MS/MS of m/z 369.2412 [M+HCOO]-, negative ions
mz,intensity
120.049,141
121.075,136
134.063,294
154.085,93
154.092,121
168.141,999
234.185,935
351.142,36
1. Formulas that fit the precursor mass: C18H32F4 (-3.1 ppm), C18H32N2O3 (+5.3 ppm), C12H33N6O2P (+8.4 ppm); 11 CHNOPSFCl formulas within 10 ppm
2. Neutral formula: C18H32N2O3
3. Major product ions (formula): 168.141 C10H18NO-; 134.063 C8H8NO-
4. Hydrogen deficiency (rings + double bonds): 4
5. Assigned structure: O=C(N)CC(NC(=O)CC1CCCC(C)(C)C1)C1CCOCC1
6. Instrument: Bruker timsTOF Pro 2
7. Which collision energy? 60 eV
8. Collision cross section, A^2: 192.7
